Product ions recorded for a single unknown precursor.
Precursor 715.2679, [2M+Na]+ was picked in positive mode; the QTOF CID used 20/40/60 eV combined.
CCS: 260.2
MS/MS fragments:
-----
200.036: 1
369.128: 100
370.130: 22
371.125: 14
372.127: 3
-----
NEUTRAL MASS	346.1385
FRAGMENTS	369.128 C15H26N2NaO3S2+
FORMULA	C15H26N2O3S2
RDBE	4
GROUPS	sulfone; urea; thiophene
SMILES	CC(CCS(C)(=O)=O)NC(=O)NC(c1cccs1)C(C)(C)C
